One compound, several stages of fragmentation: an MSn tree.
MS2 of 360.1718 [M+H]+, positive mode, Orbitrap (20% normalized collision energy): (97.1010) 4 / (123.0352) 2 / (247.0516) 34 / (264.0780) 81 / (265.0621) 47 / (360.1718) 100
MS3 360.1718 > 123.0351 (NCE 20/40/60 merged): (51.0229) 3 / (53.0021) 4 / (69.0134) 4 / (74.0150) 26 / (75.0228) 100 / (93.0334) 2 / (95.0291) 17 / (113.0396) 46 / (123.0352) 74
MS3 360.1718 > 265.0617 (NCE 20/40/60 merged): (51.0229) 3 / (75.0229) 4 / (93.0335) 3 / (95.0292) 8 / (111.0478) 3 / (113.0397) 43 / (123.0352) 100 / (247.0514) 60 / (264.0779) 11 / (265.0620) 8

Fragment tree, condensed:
C19H23FN3O3+ -(C4H14FN)-> C15H9N2O3+
formula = C19H22FN3O3
smiles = c1cc(F)ccc1-n1nc(C(=O)NC2CCCCCC2)c(OC)cc1=O
